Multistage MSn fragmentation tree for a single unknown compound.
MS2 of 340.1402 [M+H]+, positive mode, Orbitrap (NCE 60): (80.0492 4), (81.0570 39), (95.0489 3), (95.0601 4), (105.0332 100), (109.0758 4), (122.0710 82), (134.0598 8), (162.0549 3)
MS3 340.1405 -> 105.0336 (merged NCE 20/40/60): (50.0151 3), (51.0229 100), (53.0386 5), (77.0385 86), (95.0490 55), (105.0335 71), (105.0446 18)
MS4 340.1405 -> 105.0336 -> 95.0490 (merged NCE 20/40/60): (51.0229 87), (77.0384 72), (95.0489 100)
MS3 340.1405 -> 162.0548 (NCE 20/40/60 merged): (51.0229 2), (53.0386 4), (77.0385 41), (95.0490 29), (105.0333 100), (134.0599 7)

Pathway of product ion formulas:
C17H18N5O3+ -(C10H13N5O2)-> C7H5O+
C17H18N5O3+ -(C8H10N4O)-> C9H8NO2+
formula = C17H17N5O3
smiles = Cn1cccc1-c1noc(CNC(=O)CNC(=O)c2ccccc2)n1
